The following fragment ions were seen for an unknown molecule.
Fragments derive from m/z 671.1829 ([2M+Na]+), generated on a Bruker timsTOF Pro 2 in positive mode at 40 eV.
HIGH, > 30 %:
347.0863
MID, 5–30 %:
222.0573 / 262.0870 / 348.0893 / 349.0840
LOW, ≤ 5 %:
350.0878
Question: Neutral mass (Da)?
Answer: 324.0966
Question: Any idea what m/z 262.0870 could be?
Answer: C12H17NNaO2S+
Question: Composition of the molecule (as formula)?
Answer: C15H20N2O2S2
Question: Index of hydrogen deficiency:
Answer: 7
Question: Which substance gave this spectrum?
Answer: 2,4,6-trimethyl-N-[2-(1,3-thiazol-2-yl)propan-2-yl]benzene-1-sulfonamide
Question: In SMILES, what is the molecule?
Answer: Cc1cc(C)c(S(=O)(=O)NC(C)(C)c2nccs2)c(C)c1
